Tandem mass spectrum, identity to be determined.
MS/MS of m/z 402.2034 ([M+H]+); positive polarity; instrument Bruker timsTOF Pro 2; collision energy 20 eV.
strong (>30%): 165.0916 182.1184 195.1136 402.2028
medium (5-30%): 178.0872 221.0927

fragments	221.0927 C11H13N2O3+; 195.1136 C10H15N2O2+; 182.1184 C10H16NO2+; 178.0872 C10H12NO2+; 165.0916 C10H13O2+
formula	C21H27N3O5
smiles	COc1ccc(CCNC(=O)NC2CCN(C(=O)c3ccoc3)CC2)cc1OC
